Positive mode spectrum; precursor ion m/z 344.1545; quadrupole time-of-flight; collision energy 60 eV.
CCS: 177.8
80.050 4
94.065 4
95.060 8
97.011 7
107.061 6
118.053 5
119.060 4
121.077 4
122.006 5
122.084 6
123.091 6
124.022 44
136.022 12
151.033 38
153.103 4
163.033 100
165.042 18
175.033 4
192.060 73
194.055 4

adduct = [M+H]+
neutral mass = 343.1467
formula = C17H21N5OS
smiles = Cc1nc(NCC2CCOC2c2ccnn2C)c2c(C)csc2n1
